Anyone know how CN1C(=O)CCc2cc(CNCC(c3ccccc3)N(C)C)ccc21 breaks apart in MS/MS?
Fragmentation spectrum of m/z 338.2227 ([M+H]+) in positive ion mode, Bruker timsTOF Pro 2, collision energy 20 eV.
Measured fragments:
148.113(36) (C10H14N+)
174.092(1000) (C11H12NO+)
264.139(78) (C18H18NO+)
293.166(208) (C19H21N2O+)
338.223(33) (C21H28N3O+)
